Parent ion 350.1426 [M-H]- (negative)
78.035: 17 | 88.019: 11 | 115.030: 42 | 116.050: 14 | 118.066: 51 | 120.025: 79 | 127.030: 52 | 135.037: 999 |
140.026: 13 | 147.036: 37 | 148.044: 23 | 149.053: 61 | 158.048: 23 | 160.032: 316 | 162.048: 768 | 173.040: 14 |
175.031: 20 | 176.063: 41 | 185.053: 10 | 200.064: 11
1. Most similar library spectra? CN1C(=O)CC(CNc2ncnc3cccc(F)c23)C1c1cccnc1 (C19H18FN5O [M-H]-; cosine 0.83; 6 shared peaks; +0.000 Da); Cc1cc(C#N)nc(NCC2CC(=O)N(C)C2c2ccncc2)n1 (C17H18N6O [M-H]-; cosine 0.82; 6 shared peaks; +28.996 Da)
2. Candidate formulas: C19H18FN5O (+1.0 ppm), C17H23FN3O2P (-3.7 ppm), C13H23ClFN5O3 (+7.2 ppm); 54 CHNOPSFCl formulas within 10 ppm
3. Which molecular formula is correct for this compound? C19H18FN5O
4. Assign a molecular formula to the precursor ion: C19H17FN5O-
5. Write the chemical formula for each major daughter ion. 162.048 C8H5FN3-; 160.032 C8H3FN3-; 149.053 C8H6FN2-
6. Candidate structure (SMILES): CN1C(=O)CC(CNc2ncnc3ccc(F)cc23)C1c1ccncc1
7. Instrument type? Bruker timsTOF Pro 2
8. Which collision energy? 60 eV
9. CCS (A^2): 182.2
